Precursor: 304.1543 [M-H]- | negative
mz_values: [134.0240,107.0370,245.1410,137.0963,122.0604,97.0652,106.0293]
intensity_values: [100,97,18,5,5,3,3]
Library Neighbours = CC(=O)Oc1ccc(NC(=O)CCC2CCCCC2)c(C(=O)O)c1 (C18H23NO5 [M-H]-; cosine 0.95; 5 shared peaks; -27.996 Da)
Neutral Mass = 305.1627
Formula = C17H23NO4
Fragments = 245.1410 C15H19NO2-, 137.0963 C9H13O-, 134.0240 C7H4NO2-, 122.0604 C7H8NO-, 107.0370 C6H5NO-
Smiles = COc1ccc(NC(=O)C2CCC(C)(C(=O)O)C2(C)C)cc1
Instrument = Orbitrap ID-X
Collision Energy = 60% (normalized)
